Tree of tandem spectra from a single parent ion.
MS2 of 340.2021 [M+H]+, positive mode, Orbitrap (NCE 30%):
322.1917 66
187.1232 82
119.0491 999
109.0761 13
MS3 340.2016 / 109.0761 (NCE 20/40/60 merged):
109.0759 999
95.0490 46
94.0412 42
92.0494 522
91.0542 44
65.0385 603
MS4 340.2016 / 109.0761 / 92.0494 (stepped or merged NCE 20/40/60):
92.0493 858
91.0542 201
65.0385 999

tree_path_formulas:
C20H26N3O2+, minus C14H17NO2 gives C6H9N2+, minus H3N gives C6H6N+
Formula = C20H25N3O2
Smiles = Cc1ccc(C(=O)NCCCCCC(=O)Nc2ccccc2N)cc1
